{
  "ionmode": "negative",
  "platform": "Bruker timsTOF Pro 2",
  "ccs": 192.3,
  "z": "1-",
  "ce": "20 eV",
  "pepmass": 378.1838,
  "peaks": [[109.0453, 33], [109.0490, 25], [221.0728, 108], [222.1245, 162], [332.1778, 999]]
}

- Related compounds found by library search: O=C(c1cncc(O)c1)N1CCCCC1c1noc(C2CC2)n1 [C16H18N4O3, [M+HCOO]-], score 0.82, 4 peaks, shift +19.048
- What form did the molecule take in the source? [M+HCOO]-
- Possible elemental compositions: C18H24FN3O2 (+1.0 ppm), C8H22F3N9O2 (+2.2 ppm), C13H25ClFN7 (+3.6 ppm); 26 CHNOPSFCl formulas within 10 ppm
- Assigned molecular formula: C18H24FN3O2
- MS2 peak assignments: 332.1778 C18H23FN3O2-, 222.1245 C11H16N3O2-, 221.0728 C11H10FN2O2-
- What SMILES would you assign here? C(C(=O)NCCNC(=O)N1CC2C(C1)C2(C)C)c1cccc(F)c1
